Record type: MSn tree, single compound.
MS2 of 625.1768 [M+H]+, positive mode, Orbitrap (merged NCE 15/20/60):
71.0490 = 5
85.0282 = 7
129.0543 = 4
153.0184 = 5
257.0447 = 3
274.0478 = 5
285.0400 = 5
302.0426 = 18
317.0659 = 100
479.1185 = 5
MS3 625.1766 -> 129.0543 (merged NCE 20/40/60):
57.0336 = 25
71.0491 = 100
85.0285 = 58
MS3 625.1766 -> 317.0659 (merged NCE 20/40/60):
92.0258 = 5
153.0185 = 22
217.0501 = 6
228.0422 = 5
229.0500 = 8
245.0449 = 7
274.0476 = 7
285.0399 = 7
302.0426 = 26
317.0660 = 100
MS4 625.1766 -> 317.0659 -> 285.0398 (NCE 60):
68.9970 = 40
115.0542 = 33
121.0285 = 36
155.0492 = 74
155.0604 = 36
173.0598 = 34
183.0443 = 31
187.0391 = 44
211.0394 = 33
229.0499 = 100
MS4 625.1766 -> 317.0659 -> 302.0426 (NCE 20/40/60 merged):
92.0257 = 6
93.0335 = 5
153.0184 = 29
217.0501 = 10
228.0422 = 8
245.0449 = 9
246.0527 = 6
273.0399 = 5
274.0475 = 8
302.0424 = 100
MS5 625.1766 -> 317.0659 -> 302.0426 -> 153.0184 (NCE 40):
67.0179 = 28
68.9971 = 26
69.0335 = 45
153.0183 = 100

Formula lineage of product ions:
C28H33O16+ -(C22H24O13)-> C6H9O3+
C28H33O16+ -(C12H20O9)-> C16H13O7+ -(CH4O)-> C15H9O6+
C28H33O16+ -(C12H20O9)-> C16H13O7+ -(CH3)-> C15H10O7+ -(C8H5O3)-> C7H5O4+
FORMULA: C28H32O16
CLASS: Phenylpropanoids and polyketides > Flavonoids > Flavonoid glycosides
SMILES: COc1cc(-c2oc3cc(O)cc(O)c3c(=O)c2OC2OC(CO)C(O)C(O)C2OC2OC(C)C(O)C(O)C2O)ccc1O
NAME: Isorhamnetin 3-neohesperidoside
